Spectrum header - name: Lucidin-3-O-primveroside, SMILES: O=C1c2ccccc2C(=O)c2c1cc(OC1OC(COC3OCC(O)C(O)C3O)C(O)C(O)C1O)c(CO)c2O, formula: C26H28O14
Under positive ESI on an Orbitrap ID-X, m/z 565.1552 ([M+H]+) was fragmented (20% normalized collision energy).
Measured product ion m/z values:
253.0495 100 C15H9O4+
271.0605 3 C15H11O5+
349.0708 5 C20H13O6+
